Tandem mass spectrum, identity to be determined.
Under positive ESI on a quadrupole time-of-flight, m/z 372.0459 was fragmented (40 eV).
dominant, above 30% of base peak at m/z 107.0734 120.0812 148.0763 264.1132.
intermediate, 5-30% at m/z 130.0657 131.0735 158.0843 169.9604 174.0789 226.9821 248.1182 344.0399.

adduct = [M+H]+
neutral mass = 371.0382
precursor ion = C16H15BrN5O+
fragments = 174.0789 C8H8N5+, 169.9604 C6H5BrN+
formula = C16H14BrN5O
rdbe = 12
groups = amide, benzene ring, pyridine, aryl bromide
smiles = Cc1cccc(-n2cc(C(=O)Nc3ccc(Br)c(C)n3)nn2)c1
